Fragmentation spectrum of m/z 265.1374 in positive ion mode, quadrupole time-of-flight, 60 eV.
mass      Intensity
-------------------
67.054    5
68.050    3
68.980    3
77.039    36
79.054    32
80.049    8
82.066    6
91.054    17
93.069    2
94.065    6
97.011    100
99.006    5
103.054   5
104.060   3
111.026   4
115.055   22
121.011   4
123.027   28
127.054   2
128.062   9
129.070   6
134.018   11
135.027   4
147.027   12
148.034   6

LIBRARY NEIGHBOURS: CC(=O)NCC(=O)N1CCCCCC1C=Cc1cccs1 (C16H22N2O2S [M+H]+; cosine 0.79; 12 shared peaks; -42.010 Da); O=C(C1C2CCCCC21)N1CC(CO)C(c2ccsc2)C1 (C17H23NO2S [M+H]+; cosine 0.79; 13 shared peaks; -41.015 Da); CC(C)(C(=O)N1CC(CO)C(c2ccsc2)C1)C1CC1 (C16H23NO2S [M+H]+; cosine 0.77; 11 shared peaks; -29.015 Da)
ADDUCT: [M+H]+
NEUTRAL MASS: 264.1296
FORMULA: C14H20N2OS
RDBE: 6
SMILES: NC(=O)CN1CCCCCC1C=Cc1cccs1
NAME: 2-{2-[2-(thiophen-2-yl)ethenyl]azepan-1-yl}acetamide
